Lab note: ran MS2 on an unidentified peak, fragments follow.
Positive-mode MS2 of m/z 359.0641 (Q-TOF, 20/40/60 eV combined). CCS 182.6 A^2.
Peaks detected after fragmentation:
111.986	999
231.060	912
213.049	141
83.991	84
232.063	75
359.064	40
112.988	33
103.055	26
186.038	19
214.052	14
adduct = [M+H]+
formula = C16H14N4O2S2
rdbe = 12
smiles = c1(C(=O)NC(CNC(=O)c2cscn2)c2ccccc2)cscn1
name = N-{1-phenyl-2-[(1,3-thiazol-4-yl)formamido]ethyl}-1,3-thiazole-4-carboxamide
